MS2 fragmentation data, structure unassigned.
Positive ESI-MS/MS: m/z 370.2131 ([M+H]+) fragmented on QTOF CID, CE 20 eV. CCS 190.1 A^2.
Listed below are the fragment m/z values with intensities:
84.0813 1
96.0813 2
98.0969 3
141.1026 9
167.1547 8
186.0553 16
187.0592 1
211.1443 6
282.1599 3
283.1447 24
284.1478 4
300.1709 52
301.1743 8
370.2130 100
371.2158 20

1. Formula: C21H27N3O3
2. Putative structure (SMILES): Cc1nc(C(=O)N2CCCC(CNC(=O)C(C)C)C2)c(-c2ccccc2)o1
